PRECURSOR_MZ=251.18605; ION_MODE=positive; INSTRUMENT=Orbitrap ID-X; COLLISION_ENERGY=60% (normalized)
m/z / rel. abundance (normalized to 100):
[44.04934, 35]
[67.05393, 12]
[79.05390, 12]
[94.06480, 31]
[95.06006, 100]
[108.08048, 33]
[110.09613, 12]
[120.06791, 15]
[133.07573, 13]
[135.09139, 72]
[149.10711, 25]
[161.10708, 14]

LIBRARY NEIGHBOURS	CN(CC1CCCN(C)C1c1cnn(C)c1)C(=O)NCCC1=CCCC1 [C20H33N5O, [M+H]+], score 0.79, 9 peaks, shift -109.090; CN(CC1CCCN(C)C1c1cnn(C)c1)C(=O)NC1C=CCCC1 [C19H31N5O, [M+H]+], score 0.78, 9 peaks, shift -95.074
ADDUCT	[M+H]+
FORMULA	C13H22N4O
FRAGMENTS	135.09139 C8H11N2+, 95.06006 C5H7N2+, 44.04934 C2H6N+
SMILES	CC(=O)NCC1CCCN(C)C1c1cnn(C)c1
